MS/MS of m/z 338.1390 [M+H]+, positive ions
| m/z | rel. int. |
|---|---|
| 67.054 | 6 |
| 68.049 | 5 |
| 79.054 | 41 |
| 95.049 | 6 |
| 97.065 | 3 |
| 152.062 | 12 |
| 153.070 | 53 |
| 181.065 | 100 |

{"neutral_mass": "337.1314", "candidate_formulas": "C20H19NO4 (+0.9 ppm), C18H21F2NOS (+1.6 ppm), C17H20FNO5 (-2.5 ppm); 26 CHNOPSFCl formulas within 5 ppm", "formula": "C20H19NO4", "rdbe": "12", "smiles": "O1C2CCC1C(NC(=O)c1ccccc1-c1ccccc1C(=O)O)C2", "instrument": "Orbitrap ID-X", "collision_energy": "NCE 60"}
